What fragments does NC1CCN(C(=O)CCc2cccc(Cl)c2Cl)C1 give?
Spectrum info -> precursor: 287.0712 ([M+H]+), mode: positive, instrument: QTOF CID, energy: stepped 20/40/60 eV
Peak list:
Big peaks (over 30%) at m/z 87.092 [C4H11N2+] 137.016 [C8H6Cl+] 172.993 [C8H7Cl2+] 287.072 [C13H17Cl2N2O+].
Mid-size peaks (5 to 30%) at m/z 70.066 [C4H8N+] 101.039 [C8H5+] 102.047 [C8H6+] 138.023 [C8H7Cl+] 158.977 [C7H5Cl2+].
Small peaks (up to 5%) at m/z 75.023 [C6H3+] 123.000 [C7H4Cl+] 270.045 [C13H14Cl2NO+].
CCS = 159.7
